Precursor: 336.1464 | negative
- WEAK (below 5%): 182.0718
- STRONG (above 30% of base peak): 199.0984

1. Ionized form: [M-H]-
2. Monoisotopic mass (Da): 337.1539
3. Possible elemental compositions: C18H19N5O2 (-0.6 ppm), C10H23N7O4S (+1.3 ppm), C11H24F4N3O2P (-1.6 ppm); 35 CHNOPSFCl formulas within 10 ppm
4. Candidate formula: C18H19N5O2
5. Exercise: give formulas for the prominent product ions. 199.0984 C11H11N4-
6. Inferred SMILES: Cc1nc(-c2ccccn2)nc(NCCNC(=O)c2ccco2)c1C
7. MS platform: Bruker timsTOF Pro 2
8. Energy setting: 40 eV
9. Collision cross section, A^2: 186.2
